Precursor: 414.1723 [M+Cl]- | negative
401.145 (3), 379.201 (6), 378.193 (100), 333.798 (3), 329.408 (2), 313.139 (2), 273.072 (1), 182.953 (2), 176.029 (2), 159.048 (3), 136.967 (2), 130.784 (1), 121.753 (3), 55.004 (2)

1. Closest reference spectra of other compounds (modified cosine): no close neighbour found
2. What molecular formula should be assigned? C20H30ClN3O2
3. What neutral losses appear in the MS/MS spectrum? Cl (a chlorine radical) to 379.201; ClH (hydrogen chloride) to 378.193
4. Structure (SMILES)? CC(NC(=O)C(C)(C)C)C(=O)NC1CCN(Cc2ccc(Cl)cc2)CC1
5. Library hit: N-[1-({1-[(4-chlorophenyl)methyl]piperidin-4-yl}carbamoyl)ethyl]-2,2-dimethylpropanamide
6. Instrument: Bruker timsTOF Pro 2
7. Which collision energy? 40 eV
8. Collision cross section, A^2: 206.4
